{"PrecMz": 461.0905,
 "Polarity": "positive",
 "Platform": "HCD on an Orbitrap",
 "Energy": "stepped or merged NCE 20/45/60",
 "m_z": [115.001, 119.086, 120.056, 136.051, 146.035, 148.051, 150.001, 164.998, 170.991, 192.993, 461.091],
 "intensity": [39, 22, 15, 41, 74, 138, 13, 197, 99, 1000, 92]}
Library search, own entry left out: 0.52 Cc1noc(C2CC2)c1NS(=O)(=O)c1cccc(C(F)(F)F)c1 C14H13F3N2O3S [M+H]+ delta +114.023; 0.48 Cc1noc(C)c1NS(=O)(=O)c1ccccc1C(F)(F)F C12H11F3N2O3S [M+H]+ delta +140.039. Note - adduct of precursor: [M+H]+. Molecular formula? C21H15F3N4O3S. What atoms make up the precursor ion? C21H16F3N4O3S+. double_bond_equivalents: 15. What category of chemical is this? Benzenoids > Benzene and substituted derivatives > Trifluoromethylbenzenes. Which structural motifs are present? amide; sulfone; benzene ring; pyridine; pyrazole; trifluoromethyl. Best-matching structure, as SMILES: O=C(NCc1ccc(S(=O)(=O)c2cccc(C(F)(F)F)c2)cc1)c1cnc2[nH]ncc2c1.
